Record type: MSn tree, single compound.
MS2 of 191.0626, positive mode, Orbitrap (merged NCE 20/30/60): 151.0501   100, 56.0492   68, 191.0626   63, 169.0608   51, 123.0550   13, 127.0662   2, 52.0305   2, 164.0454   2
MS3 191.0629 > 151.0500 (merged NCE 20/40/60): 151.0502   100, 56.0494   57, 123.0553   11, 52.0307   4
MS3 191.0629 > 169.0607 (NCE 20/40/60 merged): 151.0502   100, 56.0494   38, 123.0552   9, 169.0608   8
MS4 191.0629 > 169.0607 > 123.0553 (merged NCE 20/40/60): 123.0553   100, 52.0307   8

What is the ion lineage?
C7H9F2N2O2+ -(F2H2)-> C7H7N2O2+
What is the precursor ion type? [M+H]+
Identify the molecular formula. C7H8F2N2O2
Connectivity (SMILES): n1(C)nc(C(F)F)c(C(=O)O)c1C
Proper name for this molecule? 1,5-Dimethyl-3-(difluoromethyl)-1H-pyrazole-4-carboxylic acid
